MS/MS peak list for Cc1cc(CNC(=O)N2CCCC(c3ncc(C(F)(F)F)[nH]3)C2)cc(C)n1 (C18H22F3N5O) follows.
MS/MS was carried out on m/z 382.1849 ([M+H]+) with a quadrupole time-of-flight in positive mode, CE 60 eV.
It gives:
[108.0811, 8%] = C7H10N+
[120.0811, 10%] = C8H10N+
[121.0890, 69%]
[135.0923, 8%]
[149.0326, 22%] = C5H4F3N2+
[163.0488, 4%] = C6H6F3N2+
[163.0871, 100%] = C9H11N2O+
[168.0496, 11%]
[171.0731, 10%] = C8H9F2N2+
[181.0581, 4%]
[183.0734, 11%] = C9H9F2N2+
[187.0480, 3%] = C8H6F3N2+
[189.0645, 3%] = C8H8F3N2+
[191.0794, 20%] = C8H10F3N2+
[201.0640, 3%] = C9H8F3N2+
[203.0797, 10%] = C9H10F3N2+
